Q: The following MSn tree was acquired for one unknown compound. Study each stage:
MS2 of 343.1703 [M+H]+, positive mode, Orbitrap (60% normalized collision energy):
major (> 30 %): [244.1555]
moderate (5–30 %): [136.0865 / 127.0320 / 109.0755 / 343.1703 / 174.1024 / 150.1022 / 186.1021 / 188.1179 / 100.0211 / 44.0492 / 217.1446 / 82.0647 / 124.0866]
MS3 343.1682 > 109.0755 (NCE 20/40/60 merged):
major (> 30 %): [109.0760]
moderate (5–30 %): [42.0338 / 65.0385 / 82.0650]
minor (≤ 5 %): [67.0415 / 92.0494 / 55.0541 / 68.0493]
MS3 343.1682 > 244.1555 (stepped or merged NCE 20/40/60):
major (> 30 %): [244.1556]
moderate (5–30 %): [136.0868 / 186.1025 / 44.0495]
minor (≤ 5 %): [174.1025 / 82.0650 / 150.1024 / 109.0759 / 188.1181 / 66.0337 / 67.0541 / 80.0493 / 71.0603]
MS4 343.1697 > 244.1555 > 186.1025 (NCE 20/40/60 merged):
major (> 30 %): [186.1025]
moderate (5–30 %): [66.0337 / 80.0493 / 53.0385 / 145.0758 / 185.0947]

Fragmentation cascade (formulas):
C17H23N6S+ -(C11H14N4S)-> C6H9N2+
So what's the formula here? C17H22N6S
Top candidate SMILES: Cc1ncnc(N2CC3CN(c4nc(C5CC5)ns4)CC3C2)c1C
